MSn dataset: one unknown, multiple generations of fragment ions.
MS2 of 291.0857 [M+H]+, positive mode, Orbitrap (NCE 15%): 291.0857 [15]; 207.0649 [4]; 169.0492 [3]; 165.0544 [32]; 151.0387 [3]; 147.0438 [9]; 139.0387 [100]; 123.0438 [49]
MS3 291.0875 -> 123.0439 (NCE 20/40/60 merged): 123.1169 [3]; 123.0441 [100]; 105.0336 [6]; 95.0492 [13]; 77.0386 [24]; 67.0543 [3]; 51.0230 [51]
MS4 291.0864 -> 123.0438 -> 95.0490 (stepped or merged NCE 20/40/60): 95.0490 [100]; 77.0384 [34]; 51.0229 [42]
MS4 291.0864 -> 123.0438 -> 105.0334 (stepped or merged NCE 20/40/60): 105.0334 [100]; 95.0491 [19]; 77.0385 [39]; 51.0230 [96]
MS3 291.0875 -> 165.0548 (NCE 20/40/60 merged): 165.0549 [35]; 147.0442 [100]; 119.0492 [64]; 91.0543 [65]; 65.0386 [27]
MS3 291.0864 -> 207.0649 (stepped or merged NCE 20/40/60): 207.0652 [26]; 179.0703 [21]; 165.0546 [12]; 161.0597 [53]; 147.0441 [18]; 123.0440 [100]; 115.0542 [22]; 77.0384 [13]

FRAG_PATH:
C15H15O6+ -(C8H8O4)-> C7H7O2+ -(CO)-> C6H7O+
C15H15O6+ -(C8H8O4)-> C7H7O2+ -(H2O)-> C7H5O+
C15H15O6+ -(C6H6O3)-> C9H9O3+
Formula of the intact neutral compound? C15H14O6
Class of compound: Phenylpropanoids and polyketides > Flavonoids > Flavans
In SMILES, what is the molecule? Oc1cc(O)c2c(c1)OC(c1ccc(O)c(O)c1)C(O)C2
Assigned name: (+)-catechin
